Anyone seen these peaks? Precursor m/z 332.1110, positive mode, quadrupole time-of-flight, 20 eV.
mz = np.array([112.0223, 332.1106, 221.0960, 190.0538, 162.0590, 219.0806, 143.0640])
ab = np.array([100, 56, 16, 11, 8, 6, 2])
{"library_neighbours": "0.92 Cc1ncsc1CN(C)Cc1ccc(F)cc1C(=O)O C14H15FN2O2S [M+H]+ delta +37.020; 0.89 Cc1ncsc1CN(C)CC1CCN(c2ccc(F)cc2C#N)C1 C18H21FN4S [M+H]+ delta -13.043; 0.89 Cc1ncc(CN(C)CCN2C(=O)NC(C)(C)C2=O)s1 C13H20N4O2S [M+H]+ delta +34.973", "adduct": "[M+H]+", "formula": "C13H21N3O3S2", "fragments": "221.0960 C8H17N2O3S+; 219.0806 C8H15N2O3S+; 190.0538 C7H12NO3S+; 162.0590 C6H12NO2S+; 112.0223 C5H6NS+", "smiles": "Cc1ncc(CN(C)C(=O)C2CCN(S(C)(=O)=O)CC2)s1"}
